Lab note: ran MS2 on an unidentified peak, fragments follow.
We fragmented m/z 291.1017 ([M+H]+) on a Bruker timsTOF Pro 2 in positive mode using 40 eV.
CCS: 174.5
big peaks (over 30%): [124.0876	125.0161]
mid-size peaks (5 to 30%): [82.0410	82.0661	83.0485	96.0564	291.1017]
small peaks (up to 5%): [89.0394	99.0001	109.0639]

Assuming [M+H]+, subtracting the adduct gives 291.1017 - 1.0073 = 290.0944 Da for the neutral.
Mass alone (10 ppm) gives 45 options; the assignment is C14H15ClN4O, error +3.4 ppm, RDBE 9.
Explaining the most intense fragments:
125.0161 C7H6Cl+, loss of C7H10N4O; chlorobenzyl
124.0876 C6H10N3+, loss of C8H6ClNO
96.0564 C4H6N3+, loss of C10H10ClNO
82.0410 C3H4N3+, loss of C11H12ClNO
Here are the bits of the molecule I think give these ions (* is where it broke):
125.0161 *Cc1ccc(Cl)cc1
124.0876 *c1nnc2n1CCCC2
Identified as N-[(4-chlorophenyl)methyl]-5H,6H,7H,8H-[1,2,4]triazolo[4,3-a]pyridine-3-carboxamide (C14H15ClN4O); SMILES: O=C(NCc1ccc(Cl)cc1)c1nnc2n1CCCC2
Alternative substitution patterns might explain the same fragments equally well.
